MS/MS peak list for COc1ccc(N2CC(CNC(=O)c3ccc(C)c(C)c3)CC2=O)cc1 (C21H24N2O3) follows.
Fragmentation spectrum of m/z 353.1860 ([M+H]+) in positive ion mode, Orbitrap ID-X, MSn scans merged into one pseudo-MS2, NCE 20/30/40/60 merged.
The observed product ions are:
# | m/z | RA | Annotation
----- | ----- | ----- | -----
1 | 51.0229 | 11 | C4H3+
2 | 53.0385 | 5 | C4H5+
3 | 77.0384 | 24 | C6H5+
4 | 79.0541 | 40 | C6H7+
5 | 95.0490 | 33 | C6H7O+
6 | 103.0541 | 23 | C8H7+
7 | 105.0446 | 10 | 
8 | 105.0697 | 42 | C8H9+
9 | 123.0803 | 13 | 
10 | 133.0646 | 100 | C9H9O+
11 | 133.0756 | 19 | 
12 | 353.1857 | 15 | C21H25N2O3+
